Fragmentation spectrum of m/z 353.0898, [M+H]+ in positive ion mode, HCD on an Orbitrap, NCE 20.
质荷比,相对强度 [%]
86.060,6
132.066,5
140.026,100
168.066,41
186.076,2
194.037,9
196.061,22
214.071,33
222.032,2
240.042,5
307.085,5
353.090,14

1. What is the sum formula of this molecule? C16H17ClN2O5
2. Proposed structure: c1ccc(Cl)c(N2CC(C(=O)NC3(C(=O)O)CCOC3)CC2=O)c1
